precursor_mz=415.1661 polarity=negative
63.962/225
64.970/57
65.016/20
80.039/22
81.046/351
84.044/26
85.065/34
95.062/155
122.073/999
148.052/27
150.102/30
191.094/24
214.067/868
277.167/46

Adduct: [M+HCOO]-
Formula: C16H26N4O4S
Smiles: Cn1cc(C2CS(=O)(=O)CCN2C(=O)NCCOC2CCCC2)cn1
Instrument: Bruker timsTOF Pro 2
Collision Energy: 40 eV
Ccs: 199.2
